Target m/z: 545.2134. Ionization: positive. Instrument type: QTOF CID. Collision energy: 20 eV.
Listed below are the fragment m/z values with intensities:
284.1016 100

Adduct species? [2M+Na]+. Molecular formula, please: C13H15N3O3.
